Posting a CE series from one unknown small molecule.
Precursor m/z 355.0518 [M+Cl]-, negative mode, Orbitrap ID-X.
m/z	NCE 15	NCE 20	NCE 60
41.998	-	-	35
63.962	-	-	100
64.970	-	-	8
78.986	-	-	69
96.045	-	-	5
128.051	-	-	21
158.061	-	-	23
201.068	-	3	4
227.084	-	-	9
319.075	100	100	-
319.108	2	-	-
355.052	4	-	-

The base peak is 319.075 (C15H15N2O4S-) when the collision energy is low and 63.962 (O2S-) when it is high.
Determine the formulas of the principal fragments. 319.075 C15H15N2O4S-, 158.061 C10H8NO-, 128.051 C9H6N-, 78.986 CH3O2S-, 63.962 O2S-, 41.998 CNO-. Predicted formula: C15H16N2O4S. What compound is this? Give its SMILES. COc1ccc2nccc(C(=O)NC3CCS(=O)(=O)C3)c2c1.
